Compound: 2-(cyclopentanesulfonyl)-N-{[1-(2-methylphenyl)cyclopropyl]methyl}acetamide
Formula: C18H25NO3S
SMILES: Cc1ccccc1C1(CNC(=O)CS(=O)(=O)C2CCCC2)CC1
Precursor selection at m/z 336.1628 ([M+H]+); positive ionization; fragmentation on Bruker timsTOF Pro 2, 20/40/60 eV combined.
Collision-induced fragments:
91.055 307
105.070 214
115.053 385
117.071 999
124.006 193
128.064 143
130.078 104
143.087 109
145.102 991
162.128 658
192.068 441
204.140 129
CCS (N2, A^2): 181.1
